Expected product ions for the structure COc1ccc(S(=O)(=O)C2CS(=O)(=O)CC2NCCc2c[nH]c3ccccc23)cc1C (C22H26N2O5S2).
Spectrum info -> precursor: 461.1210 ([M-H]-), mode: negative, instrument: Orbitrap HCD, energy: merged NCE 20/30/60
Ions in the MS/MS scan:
63.9617,23 O2S-
64.9695,10 HO2S-
122.0367,9
129.0578,7 C9H7N-
185.0262,100 C8H9O3S-
185.1070,68 C12H13N2-
211.0417,8
461.1185,6 C22H25N2O5S2-
